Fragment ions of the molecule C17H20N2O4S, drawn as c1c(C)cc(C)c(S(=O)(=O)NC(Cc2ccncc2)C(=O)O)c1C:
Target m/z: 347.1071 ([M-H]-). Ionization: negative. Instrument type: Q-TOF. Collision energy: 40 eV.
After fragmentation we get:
78.0340:32 78.9729:29 104.0499:247 119.0861:999 134.0974:28 148.0409:49 183.0486:696 198.0596:639
